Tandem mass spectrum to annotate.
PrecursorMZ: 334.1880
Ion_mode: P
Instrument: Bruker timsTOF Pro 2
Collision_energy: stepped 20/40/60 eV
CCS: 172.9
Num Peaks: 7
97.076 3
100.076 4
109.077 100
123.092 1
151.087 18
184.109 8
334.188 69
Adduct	[M+H]+
Formula	C16H23N5O3
Smiles	Cc1noc(C2CN(C(=O)CCc3cnn(C)c3C)CC(C)O2)n1
